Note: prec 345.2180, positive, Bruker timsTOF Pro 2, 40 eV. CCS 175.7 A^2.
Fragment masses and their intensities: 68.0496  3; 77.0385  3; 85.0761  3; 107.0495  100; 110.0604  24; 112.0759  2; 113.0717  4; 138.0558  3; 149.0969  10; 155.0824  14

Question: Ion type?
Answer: [M+H]+
Question: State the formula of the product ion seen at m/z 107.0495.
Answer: C7H7O+
Question: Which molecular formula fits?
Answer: C20H28N2O3
Question: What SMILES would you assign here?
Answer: Cc1noc(C)c1CC(=O)NC(C)CCc1ccc(OC(C)C)cc1
